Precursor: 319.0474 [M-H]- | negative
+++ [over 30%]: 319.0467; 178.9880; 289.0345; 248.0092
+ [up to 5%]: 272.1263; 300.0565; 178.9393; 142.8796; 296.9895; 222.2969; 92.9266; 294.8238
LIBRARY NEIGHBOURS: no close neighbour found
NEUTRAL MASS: 320.0539
FORMULA: C13H12ClF3N2O2
SMILES: CC(=O)N1CC(NC(=O)c2cc(Cl)cc(C(F)(F)F)c2)C1
NAME: N-(1-acetylazetidin-3-yl)-3-chloro-5-(trifluoromethyl)benzamide
INSTRUMENT: Bruker timsTOF Pro 2
COLLISION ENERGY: 20/40/60 eV combined
